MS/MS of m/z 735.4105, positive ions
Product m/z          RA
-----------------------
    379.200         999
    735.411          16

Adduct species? [2M+Na]+
Formula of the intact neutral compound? C21H28N2O3
Instrument: Bruker timsTOF Pro 2
Energy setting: stepped 20/40/60 eV
Collision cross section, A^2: 267.1
